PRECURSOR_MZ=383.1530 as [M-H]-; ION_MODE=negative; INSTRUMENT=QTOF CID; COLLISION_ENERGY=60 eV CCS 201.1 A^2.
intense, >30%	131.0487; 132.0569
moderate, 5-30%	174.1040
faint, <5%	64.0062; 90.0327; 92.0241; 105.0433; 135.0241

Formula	C20H21FN4O3
Fragments	174.1040 C10H12N3-; 132.0569 C7H6N3-; 131.0487 C9H7O-
Groups	carboxylic acid, amide, benzene ring, pyridine, pyrazole, aryl fluoride
Smiles	n1cc2cc(C(=O)NCC(C(=O)O)c3ccc(F)cc3)c(C)nc2n1C(C)C
